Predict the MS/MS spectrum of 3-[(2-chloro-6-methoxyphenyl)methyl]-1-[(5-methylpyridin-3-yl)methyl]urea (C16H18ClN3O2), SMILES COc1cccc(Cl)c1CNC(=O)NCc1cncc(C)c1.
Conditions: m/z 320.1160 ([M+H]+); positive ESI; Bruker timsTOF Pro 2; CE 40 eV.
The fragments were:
94.0661 2 C6H8N+
106.0661 6 C7H8N+
107.0737 15 C7H9N+
121.0770 3
123.0929 4 C7H11N2+
125.0163 8 C7H6Cl+
149.0717 100 C8H9N2O+
155.0267 7 C8H8ClO+
